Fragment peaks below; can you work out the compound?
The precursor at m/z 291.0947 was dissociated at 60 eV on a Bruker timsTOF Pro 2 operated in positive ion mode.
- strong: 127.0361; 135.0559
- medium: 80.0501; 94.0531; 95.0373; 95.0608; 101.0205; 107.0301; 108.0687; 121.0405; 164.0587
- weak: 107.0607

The [M+H]+ assignment implies a neutral mass of 291.0947 - 1.0073 = 290.0874 Da.
Accurate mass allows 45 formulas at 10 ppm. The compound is C15H12F2N2O2 (+2.5 ppm, 10 rings plus double bonds).
Key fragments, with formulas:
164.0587 C8H8N2O2+, loss of C7H5F2
127.0361 C7H5F2+, loss of C8H8N2O2
108.0687 C6H8N2+, loss of C9H5F2O2
95.0608 C5H7N2+, loss of C10H6F2O2
94.0531 C5H6N2+, loss of C10H7F2O2
Result: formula C15H12F2N2O2, SMILES O=C1COc2cc(NCc3ccc(F)cc3F)ccc2N1
